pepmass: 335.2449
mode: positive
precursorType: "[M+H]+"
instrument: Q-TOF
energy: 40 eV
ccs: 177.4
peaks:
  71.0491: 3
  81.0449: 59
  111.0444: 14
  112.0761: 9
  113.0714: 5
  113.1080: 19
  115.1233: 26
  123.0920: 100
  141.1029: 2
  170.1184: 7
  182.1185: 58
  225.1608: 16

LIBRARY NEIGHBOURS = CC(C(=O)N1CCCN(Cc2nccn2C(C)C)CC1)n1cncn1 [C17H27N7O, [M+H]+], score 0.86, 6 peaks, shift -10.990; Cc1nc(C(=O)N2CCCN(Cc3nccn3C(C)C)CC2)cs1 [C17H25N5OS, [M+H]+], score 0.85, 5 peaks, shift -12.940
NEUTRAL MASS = 334.2369
CANDIDATE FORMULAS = C18H30N4O2 (+2.2 ppm), C13H31ClN8 (+4.8 ppm), C15H34N4O2S (-7.9 ppm); 13 CHNOPSFCl formulas within 10 ppm
FORMULA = C18H30N4O2
SMILES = CC(C)n1ccnc1CN1CCCN(C(=O)CC2CCCO2)CC1
